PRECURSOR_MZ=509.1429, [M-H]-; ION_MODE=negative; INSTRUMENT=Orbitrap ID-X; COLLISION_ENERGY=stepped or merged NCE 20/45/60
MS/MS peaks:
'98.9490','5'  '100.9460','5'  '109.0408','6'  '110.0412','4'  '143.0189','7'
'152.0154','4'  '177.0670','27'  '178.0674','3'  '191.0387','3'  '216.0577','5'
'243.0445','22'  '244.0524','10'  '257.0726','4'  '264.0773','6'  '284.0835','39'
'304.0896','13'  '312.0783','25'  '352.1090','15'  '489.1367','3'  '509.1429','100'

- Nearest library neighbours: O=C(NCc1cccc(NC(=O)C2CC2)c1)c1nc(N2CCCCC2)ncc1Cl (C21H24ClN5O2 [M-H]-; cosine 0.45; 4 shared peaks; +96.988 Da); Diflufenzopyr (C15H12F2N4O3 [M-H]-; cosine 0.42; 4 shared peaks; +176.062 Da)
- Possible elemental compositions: C33H23N2O2P (+0.9 ppm), C17H32FO14P (-2.3 ppm), C26H21F3N4O4 (-2.6 ppm), C17H24F2N6O10 (-4.0 ppm); 243 CHNOPSFCl formulas within 5 ppm
- State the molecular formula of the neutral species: C26H21F3N4O4
- What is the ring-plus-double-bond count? 17
- State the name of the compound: Altiratinib
- Structure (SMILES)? O=C(Nc1cc(Oc2cc(F)c(NC(=O)C3(C(=O)Nc4ccc(F)cc4)CC3)cc2F)ccn1)C1CC1
